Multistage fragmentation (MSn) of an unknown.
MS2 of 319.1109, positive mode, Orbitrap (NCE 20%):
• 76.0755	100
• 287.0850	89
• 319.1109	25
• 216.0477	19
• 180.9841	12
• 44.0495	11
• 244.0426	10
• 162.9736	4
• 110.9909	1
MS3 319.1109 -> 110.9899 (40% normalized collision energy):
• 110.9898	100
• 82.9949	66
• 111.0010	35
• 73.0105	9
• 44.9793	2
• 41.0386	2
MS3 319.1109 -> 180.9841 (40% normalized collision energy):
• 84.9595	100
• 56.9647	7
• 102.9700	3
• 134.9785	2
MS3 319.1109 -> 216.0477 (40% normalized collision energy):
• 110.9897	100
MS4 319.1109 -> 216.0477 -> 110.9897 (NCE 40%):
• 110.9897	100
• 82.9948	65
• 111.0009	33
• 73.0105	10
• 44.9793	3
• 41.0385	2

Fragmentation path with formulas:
C16H19N2O3S+ -(C11H16N2O2)-> C5H3OS+
C16H19N2O3S+ -(C4H9NO2)-> C12H10NOS+ -(C7H7N)-> C5H3OS+
Adduct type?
[M+H]+
Write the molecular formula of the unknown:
C16H18N2O3S
Deduced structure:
COCCNC(=O)Cc1ccc(NC(=O)c2ccsc2)cc1
